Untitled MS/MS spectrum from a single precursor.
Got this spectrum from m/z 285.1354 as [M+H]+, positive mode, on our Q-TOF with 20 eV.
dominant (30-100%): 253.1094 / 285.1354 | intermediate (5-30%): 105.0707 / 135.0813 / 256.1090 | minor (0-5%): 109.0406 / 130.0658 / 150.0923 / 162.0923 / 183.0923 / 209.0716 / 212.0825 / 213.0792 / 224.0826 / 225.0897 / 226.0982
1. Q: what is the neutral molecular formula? C15H16N4O2
2. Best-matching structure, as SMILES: COCc1cccc(CNc2ncnc3onc(C)c23)c1
3. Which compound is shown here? N-{[3-(methoxymethyl)phenyl]methyl}-3-methyl-[1,2]oxazolo[5,4-d]pyrimidin-4-amine
